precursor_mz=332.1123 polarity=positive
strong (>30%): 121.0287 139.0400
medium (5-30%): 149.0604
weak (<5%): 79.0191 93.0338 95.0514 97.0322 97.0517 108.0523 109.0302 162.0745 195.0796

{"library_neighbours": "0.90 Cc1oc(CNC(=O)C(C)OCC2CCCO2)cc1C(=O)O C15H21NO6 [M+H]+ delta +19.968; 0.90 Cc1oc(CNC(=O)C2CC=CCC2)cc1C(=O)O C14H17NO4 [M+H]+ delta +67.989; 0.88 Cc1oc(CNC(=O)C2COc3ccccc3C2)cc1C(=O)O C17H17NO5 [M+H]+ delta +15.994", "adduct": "[M+H]+", "formula": "C17H17NO6", "smiles": "Cc1oc(CNC(=O)C2Oc3ccccc3OC2C)cc1C(=O)O", "instrument": "Bruker timsTOF Pro 2", "collision_energy": "40 eV", "ccs": "178.6"}
